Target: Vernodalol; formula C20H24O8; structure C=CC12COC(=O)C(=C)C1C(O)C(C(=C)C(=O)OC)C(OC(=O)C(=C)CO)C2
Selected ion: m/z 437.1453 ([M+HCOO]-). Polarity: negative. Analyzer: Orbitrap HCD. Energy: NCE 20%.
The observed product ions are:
over 30%: 131.0346 / 44.9978 [CHO2-]
5 to 30%: 245.1172 [C15H17O3-]
up to 5%: 323.1485 [C17H23O6-] / 113.0241 [C5H5O3-] / 101.0241 [C4H5O3-] / 59.0134 [C2H3O2-]
